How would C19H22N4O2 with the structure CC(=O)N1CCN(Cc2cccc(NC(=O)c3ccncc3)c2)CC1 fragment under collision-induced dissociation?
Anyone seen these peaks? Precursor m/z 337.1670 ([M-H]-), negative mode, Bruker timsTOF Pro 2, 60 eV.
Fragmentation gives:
78.0352, 100
210.0785, 9
131.0620, 7
209.0717, 6
159.0575, 4
132.0432, 4
Ion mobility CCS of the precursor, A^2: 193.0
